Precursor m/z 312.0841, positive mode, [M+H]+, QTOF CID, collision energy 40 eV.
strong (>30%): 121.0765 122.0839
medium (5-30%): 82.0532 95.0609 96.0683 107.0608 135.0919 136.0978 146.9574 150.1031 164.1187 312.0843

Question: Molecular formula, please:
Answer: C13H17N3O2S2
Question: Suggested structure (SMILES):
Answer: CN(CC1CCc2nccn2C1)S(=O)(=O)c1cccs1
